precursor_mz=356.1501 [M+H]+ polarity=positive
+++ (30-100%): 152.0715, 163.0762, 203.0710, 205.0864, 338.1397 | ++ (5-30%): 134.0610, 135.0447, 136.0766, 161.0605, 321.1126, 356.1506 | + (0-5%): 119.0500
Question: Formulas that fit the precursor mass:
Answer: C13H19ClFN9 (-2.2 ppm), C20H21NO5 (+2.4 ppm), C12H25N3O7S (+4.2 ppm); 63 CHNOPSFCl formulas within 10 ppm
Question: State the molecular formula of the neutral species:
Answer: C20H21NO5
Question: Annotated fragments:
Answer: 338.1397 C20H20NO4+; 205.0864 C12H13O3+; 203.0710 C12H11O3+; 163.0762 C10H11O2+; 152.0715 C8H10NO2+
Question: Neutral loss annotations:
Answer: H2O (water) to 338.1397
Question: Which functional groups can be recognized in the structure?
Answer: carboxylic acid; amide; benzene ring
Question: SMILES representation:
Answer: O=C(CCc1ccc2c(c1)OCCCO2)NCc1cccc(C(=O)O)c1
Question: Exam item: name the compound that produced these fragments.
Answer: 3-{[3-(3,4-dihydro-2H-1,5-benzodioxepin-7-yl)propanamido]methyl}benzoic acid
Question: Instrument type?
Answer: Bruker timsTOF Pro 2
Question: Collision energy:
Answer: 20 eV
Question: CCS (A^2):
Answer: 188.1
